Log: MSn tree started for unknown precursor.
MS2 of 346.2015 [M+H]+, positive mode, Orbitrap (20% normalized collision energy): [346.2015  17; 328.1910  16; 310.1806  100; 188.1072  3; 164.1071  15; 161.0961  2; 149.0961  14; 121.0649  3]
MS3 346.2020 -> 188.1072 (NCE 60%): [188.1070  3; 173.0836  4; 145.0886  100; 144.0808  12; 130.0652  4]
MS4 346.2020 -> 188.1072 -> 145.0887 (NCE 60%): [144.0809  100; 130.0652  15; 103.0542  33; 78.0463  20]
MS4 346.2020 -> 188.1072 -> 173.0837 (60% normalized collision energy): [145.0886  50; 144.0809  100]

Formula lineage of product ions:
C20H28NO4+ -(C8H14O3)-> C12H14NO+ -(C2H3O)-> C10H11N+
C20H28NO4+ -(C8H14O3)-> C12H14NO+ -(CH3)-> C11H11NO+
Question: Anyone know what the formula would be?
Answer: C20H27NO4
Question: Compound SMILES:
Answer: COc1ccc(C(O)C(C)NC(C)C(O)c2ccc(OC)cc2)cc1
Question: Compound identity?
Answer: 2-{[2-hydroxy-2-(4-methoxyphenyl)-1-methylethyl]amino}-1-(4-methoxyphenyl)-1-propanol
